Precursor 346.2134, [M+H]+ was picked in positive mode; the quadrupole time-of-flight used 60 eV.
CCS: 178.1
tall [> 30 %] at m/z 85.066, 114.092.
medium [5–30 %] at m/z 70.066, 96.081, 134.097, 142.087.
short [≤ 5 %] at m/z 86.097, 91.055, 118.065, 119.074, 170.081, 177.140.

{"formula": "C19H27N3O3", "groups": "amide, lactam, alcohol, aniline nitrogen, benzene ring, piperazine", "smiles": "Cc1cccc(N2CCN(C(=O)CN3CCCCC(O)C3=O)CC2)c1"}
